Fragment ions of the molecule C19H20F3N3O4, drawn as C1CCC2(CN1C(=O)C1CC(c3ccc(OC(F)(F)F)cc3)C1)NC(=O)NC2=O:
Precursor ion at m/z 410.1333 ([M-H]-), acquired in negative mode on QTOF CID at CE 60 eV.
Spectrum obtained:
82.029 3 C4H4NO-
84.990 24 CF3O-
84.994 4
99.018 5
106.051 2
107.063 3
125.070 6
149.074 3
168.078 96 C7H10N3O2-
222.088 100 C10H12N3O3-
272.093 5
